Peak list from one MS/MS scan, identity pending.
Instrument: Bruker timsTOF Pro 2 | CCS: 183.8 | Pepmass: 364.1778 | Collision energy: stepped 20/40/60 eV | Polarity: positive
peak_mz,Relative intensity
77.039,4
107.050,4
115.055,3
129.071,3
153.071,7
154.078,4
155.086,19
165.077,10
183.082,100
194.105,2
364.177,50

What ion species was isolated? [M+H]+
Formula, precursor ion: C20H22N5O2+
Which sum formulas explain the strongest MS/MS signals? 183.082 C13H11O+, 165.077 C7H9N4O+, 155.086 C12H11+, 154.078 C12H10+, 153.071 C12H9+
Which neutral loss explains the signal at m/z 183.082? C7H11N5O
Deduce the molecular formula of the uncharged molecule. C20H21N5O2
Which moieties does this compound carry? urea; benzene ring
Putative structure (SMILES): O=C(NCc1ccc(Oc2ccccc2)cc1)NC1CCc2ncnn2C1
